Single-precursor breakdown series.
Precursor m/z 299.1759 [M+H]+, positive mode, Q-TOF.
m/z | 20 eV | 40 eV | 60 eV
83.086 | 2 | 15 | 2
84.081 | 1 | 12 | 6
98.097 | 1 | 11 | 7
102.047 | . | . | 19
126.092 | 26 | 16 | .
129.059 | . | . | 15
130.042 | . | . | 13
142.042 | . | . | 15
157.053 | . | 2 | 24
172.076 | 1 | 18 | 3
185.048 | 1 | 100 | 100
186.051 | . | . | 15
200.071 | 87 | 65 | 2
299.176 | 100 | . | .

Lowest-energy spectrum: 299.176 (C18H23N2O2+) on top. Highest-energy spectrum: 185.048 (C11H7NO2+) on top.
{"formula": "C18H22N2O2", "smiles": "c1cccc(-c2c[nH]cc2C(=O)N2CCCC(C)C2)c1OC"}
